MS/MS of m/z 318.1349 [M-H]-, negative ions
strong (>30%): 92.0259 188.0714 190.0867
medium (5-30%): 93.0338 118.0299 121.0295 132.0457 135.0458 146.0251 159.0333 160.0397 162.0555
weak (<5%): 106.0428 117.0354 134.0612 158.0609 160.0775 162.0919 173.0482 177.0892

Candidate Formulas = C8H23FN5O5P (+0.3 ppm), C17H21NO5 (+0.6 ppm), C7H23Cl2N9O (+6.0 ppm), C14H25NO5S (-9.9 ppm); 36 CHNOPSFCl formulas within 10 ppm
Formula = C17H21NO5
Fragments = 190.0867 C11H12NO2-; 188.0714 C11H10NO2-; 160.0397 C9H6NO2-; 93.0338 C6H5O-; 92.0259 C6H4O-
Rdbe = 8
Groups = carboxylic acid, amide, benzene ring, pyrrolidine
Smiles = O=C(O)C1CCCN1C(=O)c1cccc(OCC2CCCO2)c1
Name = 1-{3-[(oxolan-2-yl)methoxy]benzoyl}pyrrolidine-2-carboxylic acid
Instrument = Bruker timsTOF Pro 2
Collision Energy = 60 eV
Ccs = 175.1
